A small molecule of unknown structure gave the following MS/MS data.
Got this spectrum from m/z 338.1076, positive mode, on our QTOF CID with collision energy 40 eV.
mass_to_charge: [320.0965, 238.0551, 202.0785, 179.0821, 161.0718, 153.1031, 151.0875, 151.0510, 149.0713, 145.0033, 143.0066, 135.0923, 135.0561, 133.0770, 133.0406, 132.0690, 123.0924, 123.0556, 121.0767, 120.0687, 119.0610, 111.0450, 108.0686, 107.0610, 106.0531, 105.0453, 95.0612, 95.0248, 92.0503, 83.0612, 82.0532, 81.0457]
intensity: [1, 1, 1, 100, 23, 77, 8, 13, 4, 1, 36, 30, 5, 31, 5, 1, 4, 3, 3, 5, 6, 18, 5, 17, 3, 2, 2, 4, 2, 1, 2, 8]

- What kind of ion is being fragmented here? [M+H]+
- What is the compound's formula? C16H17ClFN3O2
- Present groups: amide, benzene ring, imidazole, aryl fluoride, aryl chloride
- Inferred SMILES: n1cc[nH]c1C1OCCCC1C(=O)NCc1c(F)cccc1Cl
